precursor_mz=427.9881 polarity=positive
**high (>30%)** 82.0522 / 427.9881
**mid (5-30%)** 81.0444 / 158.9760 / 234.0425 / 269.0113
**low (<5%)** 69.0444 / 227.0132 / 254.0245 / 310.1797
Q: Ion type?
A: [M+H]+
Q: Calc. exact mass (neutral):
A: 426.9813
Q: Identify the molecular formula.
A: C18H13Cl4N3O
Q: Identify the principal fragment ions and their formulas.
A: 269.0113 C11H9Cl2N3O+, 234.0425 C11H9ClN3O+, 158.9760 C7H5Cl2+, 82.0522 C4H6N2+, 81.0444 C4H5N2+
Q: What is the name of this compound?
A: oxiconazole
Q: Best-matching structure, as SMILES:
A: Clc1ccc(CON=C(Cn2ccnc2)c2ccc(Cl)cc2Cl)c(Cl)c1
Q: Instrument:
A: Orbitrap ID-X
Q: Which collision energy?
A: NCE 20
